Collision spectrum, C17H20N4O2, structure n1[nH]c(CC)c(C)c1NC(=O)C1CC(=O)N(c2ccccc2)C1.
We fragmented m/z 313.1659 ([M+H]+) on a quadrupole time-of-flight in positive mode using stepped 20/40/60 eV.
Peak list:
over 30%: [106.065 [C7H8N+],162.103 [C9H12N3+],180.114 [C9H14N3O+],208.109 [C10H14N3O2+]]
5 to 30%: [77.039 [C6H5+],79.055 [C6H7+],126.103 [C6H12N3+],313.166 [C17H21N4O2+]]
Ion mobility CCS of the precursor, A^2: 177.3
